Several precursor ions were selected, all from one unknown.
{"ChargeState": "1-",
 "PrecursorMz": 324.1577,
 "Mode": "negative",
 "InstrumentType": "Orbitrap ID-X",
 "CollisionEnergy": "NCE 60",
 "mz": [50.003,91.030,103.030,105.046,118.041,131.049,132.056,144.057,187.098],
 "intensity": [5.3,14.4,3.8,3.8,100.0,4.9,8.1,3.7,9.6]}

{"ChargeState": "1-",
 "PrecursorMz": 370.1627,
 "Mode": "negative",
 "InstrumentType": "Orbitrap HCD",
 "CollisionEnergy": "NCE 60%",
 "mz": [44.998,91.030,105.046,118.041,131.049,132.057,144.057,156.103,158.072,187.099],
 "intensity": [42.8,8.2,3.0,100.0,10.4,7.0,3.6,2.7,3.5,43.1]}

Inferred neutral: 325.1650 from 324.1577 as [M-H]-; 325.1645 from 370.1627 as [M+HCOO]-
What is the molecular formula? C16H19N7O. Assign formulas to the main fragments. from the [M-H]- precursor, 187.098 C10H11N4-, 132.056 C7H6N3-, 118.041 C6H4N3-, 91.030 C5H3N2-, 50.003 C3N-. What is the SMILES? CCn1cc(NC(=O)N2CCN(c3ccc(C#N)cn3)CC2)cn1.
